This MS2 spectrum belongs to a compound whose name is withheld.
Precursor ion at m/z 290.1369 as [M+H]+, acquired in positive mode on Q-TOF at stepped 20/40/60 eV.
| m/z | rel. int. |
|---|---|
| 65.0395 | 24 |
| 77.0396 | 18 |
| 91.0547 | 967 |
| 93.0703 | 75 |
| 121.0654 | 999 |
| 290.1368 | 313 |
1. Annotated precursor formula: C14H19F3NO2+
2. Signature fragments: 91.0547 = benzyl/tropylium
3. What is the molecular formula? C14H18F3NO2
4. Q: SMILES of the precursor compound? COc1ccccc1CN1CCC(O)(C(F)(F)F)CC1
5. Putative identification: 1-[(2-methoxyphenyl)methyl]-4-(trifluoromethyl)piperidin-4-ol
